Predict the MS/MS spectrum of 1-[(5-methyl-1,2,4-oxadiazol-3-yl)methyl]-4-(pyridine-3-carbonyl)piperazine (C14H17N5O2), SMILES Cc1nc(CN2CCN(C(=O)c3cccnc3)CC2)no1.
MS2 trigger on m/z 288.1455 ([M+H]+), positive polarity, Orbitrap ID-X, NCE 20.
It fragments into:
106.029[63]
149.071[71]
204.113[1000]
288.146[68]
